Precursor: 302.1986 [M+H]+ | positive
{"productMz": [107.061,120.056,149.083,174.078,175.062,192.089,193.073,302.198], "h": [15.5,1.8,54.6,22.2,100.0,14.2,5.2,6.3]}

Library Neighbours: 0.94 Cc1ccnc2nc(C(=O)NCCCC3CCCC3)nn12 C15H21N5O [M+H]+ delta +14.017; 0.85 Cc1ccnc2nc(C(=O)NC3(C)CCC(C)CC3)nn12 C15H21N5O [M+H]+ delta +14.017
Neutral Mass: 301.1903
Candidate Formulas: C13H24FN5O2 (-0.3 ppm), C14H28N3O2P (-2.0 ppm), C16H23N5O (+3.5 ppm), C15H27NO5 (+8.0 ppm); 10 CHNOPSFCl formulas within 10 ppm
Formula: C16H23N5O
Smiles: C(CCC1CCCC1)NC(=O)c1nc2nc(C)cc(C)n2n1
Instrument: Bruker timsTOF Pro 2
Collision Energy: 40 eV
Ccs: 183.7
